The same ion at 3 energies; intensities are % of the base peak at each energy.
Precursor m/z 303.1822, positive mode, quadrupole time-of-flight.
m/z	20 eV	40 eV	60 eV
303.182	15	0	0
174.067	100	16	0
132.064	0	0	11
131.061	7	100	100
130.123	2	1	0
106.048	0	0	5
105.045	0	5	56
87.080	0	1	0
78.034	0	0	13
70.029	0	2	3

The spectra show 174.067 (C9H8N3O+) as the strongest signal at low energy, with 131.061 (C8H7N2+) taking its place at high energy.
{"adduct": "[M+H]+", "formula": "C16H22N4O2", "smiles": "CCC1(C)CN(C(=O)NCc2cn3ccccc3n2)CCO1"}
